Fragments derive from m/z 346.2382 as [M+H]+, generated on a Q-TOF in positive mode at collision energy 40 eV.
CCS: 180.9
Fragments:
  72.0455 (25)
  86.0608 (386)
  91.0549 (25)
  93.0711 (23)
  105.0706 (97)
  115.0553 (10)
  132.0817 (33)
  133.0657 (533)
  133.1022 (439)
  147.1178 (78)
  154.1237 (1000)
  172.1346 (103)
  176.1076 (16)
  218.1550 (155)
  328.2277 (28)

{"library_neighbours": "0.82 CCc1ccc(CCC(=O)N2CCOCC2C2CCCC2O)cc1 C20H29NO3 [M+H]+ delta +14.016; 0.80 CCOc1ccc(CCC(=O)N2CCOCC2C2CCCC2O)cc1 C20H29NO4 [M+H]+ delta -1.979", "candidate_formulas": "C14H31N7OS (-0.5 ppm), C21H31NO3 (+1.5 ppm), C16H32ClN5O (+4.0 ppm), C16H31F4NO2 (+5.3 ppm), C18H35NO3S (-8.2 ppm); 14 CHNOPSFCl formulas within 10 ppm", "formula": "C21H31NO3", "fragments": "218.1550 C14H20NO+; 172.1346 C9H18NO2+; 154.1237 C9H16NO+; 147.1178 C11H15+; 133.1022 C10H13+; 133.0657 C9H9O+; 105.0706 C8H9+; 86.0608 C4H8NO+", "diagnostic_ions": "91.0549 = benzyl/tropylium", "smiles": "CC(C)c1ccc(CCC(=O)N2CCOCC2C2CCCC2O)cc1"}
